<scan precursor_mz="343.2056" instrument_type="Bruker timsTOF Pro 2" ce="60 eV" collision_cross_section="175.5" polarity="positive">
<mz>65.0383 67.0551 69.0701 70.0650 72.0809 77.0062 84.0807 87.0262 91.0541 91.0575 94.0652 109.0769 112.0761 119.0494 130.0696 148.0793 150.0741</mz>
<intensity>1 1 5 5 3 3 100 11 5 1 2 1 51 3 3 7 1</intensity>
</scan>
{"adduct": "[M+H]+", "formula": "C17H30N2O3S", "smiles": "CCC(C)C(=O)N1CCCC(C(=O)N2CCS(=O)C(C)C2C)C1"}
